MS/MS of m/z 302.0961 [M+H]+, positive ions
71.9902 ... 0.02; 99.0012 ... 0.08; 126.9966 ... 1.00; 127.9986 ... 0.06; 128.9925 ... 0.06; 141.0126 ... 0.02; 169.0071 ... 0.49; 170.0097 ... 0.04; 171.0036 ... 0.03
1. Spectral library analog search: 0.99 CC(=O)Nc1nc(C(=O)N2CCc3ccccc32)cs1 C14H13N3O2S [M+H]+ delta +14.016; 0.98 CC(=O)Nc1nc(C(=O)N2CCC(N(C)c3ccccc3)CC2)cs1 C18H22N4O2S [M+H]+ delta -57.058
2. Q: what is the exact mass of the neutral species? 301.0885
3. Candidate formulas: C15H15N3O2S (+1.1 ppm), C15H12FN3O3 (+8.5 ppm), C12H17Cl2N5 (+9.0 ppm); 44 CHNOPSFCl formulas within 10 ppm
4. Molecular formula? C15H15N3O2S
5. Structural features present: amide; benzene ring; thiazole
6. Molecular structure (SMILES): CC(=O)Nc1nc(C(=O)N2c3ccccc3CC2C)cs1
7. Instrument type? Bruker timsTOF Pro 2
8. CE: 40 eV
9. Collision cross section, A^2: 166.0
